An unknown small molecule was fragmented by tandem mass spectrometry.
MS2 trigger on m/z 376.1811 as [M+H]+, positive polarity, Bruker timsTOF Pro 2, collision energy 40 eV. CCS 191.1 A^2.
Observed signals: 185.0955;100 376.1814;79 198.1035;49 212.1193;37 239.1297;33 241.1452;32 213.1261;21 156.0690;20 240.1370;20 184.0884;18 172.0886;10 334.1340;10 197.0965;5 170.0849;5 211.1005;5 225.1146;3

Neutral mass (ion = [M+H]+): 376.1811 - 1.0073 = 375.1738 Da.
formula_candidates=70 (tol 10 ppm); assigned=C18H25N5O2S; error=+2.5 ppm; rdbe=9
Diagnostic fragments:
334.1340 C15H20N5O2S+, loss of propene (C3H6)
241.1452 C14H17N4+, loss of C4H9NO2S
239.1297 C14H15N4+, loss of C4H11NO2S
225.1146 C13H13N4+, loss of C5H13NO2S
212.1193 C13H14N3+, loss of C5H12N2O2S
198.1035 C12H12N3+, loss of C6H14N2O2S
184.0884 C11H10N3+, loss of C7H16N2O2S
172.0886 C10H10N3+, loss of C8H16N2O2S
156.0690 C10H8N2+, loss of C8H18N3O2S
Fragment-to-structure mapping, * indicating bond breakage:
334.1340 *N(C)S(=O)(=O)N1CCN(c2ccnc(-c3ccccc3)n2)CC1
241.1452 *N1CCN(c2ccnc(-c3ccccc3)n2)CC1
239.1297 *N1CCN(c2ccnc(-c3ccccc3)n2)CC1
172.0886 *N(*)c1ccnc(-c2ccccc2)n1
The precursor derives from N-methyl-4-(2-phenylpyrimidin-4-yl)-N-(propan-2-yl)piperazine-1-sulfonamide (C18H25N5O2S), SMILES CC(C)N(C)S(=O)(=O)N1CCN(c2ccnc(-c3ccccc3)n2)CC1.
